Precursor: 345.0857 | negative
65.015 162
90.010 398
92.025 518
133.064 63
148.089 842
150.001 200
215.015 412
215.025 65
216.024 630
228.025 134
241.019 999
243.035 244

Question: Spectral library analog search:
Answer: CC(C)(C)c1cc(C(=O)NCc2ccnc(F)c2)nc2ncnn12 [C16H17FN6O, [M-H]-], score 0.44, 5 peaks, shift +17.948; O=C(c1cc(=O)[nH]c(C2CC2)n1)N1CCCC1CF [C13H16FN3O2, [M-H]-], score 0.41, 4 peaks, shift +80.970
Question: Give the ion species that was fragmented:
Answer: [M-H]-
Question: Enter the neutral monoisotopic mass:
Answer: 346.0922
Question: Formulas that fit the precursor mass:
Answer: C16H10N8O2 (+0.9 ppm), C17H24Cl2OS (+1.4 ppm), C10H17F3N4O4S (+2.1 ppm), C16H18N4OS2 (+2.2 ppm), C12H24ClFN2O2S2 (-6.4 ppm); 100 CHNOPSFCl formulas within 10 ppm
Question: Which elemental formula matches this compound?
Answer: C16H18N4OS2
Question: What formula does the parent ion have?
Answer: C16H17N4OS2-
Question: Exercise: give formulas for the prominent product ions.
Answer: 243.035 C11H7N4OS-; 241.019 C11H5N4OS-; 228.025 C11H6N3OS-; 215.015 C10H5N3OS-; 65.015 C3HN2-
Question: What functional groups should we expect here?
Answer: thioether, thiophene, pyrazole, pyrimidine
Question: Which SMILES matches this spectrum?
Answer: CC(C)(C)n1cc(-c2nc3sc4c(c3c(=O)[nH]2)CCSC4)cn1
Question: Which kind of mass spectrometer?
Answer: Bruker timsTOF Pro 2
Question: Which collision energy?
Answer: 60 eV
Question: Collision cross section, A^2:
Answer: 192.0
